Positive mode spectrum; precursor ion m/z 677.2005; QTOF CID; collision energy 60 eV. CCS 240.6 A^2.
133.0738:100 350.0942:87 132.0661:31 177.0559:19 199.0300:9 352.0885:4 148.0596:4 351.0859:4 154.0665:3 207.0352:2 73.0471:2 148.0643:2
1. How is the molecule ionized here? [2M+Na]+
2. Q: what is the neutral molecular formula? C14H18FN3O3S
3. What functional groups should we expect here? methoxy; aniline nitrogen; sulfonamide; benzene ring; imidazole; aryl fluoride
4. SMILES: COc1cc(F)ccc1N(C)S(=O)(=O)c1cn(C(C)C)cn1
